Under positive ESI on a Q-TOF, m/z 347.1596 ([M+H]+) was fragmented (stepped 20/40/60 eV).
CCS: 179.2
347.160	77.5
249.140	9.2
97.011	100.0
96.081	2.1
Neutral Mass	346.1515
Candidate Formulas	C19H23FN2OS (+2.3 ppm), C21H24ClFO (+6.8 ppm), C13H28ClFN2O3S (+8.7 ppm); 67 CHNOPSFCl formulas within 10 ppm
Formula	C19H23FN2OS
Fragments	249.140 C14H18FN2O+, 97.011 C5H5S+
Rdbe	9
Smiles	c1csc(CN2CCC(CNC(=O)Cc3ccccc3F)CC2)c1
